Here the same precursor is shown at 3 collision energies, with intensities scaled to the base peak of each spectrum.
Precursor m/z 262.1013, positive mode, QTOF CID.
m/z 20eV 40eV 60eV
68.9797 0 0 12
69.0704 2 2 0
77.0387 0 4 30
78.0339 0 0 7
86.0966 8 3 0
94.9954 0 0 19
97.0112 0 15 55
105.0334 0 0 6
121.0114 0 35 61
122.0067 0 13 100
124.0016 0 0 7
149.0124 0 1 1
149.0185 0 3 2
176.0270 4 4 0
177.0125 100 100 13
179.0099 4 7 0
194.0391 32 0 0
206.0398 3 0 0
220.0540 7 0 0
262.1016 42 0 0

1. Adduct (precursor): [M+H]+
2. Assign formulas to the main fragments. 194.0391 C8H8N3OS+; 177.0125 C8H5N2OS+
3. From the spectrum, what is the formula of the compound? C13H15N3OS
4. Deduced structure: CC(NC(=O)c1cc(-c2cccs2)n[nH]1)C1CC1
